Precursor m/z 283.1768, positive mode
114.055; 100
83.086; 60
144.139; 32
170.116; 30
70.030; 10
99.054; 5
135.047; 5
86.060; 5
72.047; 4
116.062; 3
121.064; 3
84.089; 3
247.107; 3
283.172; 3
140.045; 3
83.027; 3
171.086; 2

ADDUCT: [M+H]+
NEUTRAL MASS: 282.1692
FORMULA: C13H22N4O3
FRAGMENTS: 170.116 C9H16NO2+, 144.139 C8H18NO+, 121.064 C8H9O+, 114.055 C5H8NO2+, 99.054 C4H7N2O+, 86.060 C4H8NO+, 83.086 C6H11+, 70.030 C3H4NO+
SMILES: Cc1noc(CNC(=O)N2CCOCC2CC(C)C)n1
INSTRUMENT: Bruker timsTOF Pro 2
COLLISION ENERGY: stepped 20/40/60 eV
CCS: 167.9
